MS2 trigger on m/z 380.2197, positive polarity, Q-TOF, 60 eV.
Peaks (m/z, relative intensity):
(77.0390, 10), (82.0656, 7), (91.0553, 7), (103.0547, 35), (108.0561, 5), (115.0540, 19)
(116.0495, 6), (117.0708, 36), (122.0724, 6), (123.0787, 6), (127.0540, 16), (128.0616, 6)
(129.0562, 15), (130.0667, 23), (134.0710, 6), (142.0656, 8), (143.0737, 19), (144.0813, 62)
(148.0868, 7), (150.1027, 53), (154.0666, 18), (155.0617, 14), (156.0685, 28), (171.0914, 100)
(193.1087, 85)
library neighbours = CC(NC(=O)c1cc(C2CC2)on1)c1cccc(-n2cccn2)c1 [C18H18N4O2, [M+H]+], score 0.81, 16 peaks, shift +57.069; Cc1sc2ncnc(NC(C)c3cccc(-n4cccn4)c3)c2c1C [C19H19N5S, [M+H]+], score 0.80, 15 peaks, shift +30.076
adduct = [M+H]+
formula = C20H25N7O
precursor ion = C20H26N7O+
smiles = C(=O)(NC(C)c1ccc(-n2cccn2)cc1)N1CCC(c2nncn2C)CC1
